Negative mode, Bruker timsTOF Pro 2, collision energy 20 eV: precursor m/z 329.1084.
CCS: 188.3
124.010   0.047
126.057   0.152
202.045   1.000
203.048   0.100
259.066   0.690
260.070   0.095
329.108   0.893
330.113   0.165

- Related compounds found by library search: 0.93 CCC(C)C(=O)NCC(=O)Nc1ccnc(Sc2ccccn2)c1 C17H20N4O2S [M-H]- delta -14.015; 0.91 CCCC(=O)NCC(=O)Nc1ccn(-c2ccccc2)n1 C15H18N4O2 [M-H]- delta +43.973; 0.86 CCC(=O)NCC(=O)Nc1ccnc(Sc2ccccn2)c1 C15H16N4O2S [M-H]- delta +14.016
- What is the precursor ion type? [M-H]-
- Formula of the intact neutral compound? C16H18N4O2S
- SMILES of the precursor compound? CCCC(=O)NCC(=O)Nc1ccnc(Sc2ccccn2)c1
- What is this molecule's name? N-({[2-(pyridin-2-ylsulfanyl)pyridin-4-yl]carbamoyl}methyl)butanamide
